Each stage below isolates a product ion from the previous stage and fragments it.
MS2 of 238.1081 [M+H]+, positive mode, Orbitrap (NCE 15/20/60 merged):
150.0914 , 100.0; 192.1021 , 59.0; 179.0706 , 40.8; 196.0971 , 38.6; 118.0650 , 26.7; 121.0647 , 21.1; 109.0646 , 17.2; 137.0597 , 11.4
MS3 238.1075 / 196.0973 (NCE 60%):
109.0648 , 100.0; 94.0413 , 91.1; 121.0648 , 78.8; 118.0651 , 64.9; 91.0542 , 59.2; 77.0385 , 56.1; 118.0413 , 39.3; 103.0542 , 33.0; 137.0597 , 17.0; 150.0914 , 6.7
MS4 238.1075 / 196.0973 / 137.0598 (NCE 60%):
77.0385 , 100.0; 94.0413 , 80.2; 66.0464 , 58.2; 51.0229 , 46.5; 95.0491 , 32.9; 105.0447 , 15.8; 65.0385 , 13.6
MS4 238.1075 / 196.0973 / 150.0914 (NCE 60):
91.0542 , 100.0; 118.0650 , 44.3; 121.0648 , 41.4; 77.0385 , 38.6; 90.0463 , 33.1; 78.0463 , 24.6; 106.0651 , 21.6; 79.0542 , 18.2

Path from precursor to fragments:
C12H16NO4+, minus C2H2O gives C10H14NO3+, minus C2H5NO gives C8H9O2+
C12H16NO4+, minus C2H2O gives C10H14NO3+, minus CH2O2 gives C9H12NO+
Determine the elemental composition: C12H15NO4. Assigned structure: COc1ccc(CC(NC(C)=O)C(=O)O)cc1. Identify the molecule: 2-acetamido-3-(4-methoxyphenyl)propanoic Acid.
